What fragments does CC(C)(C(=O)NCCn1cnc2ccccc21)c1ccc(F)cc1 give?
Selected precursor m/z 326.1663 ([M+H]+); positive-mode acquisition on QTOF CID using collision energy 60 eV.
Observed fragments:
193.093 (20), 137.077 (340), 119.062 (131), 109.046 (999), 97.045 (35), 83.029 (39), 72.045 (132)
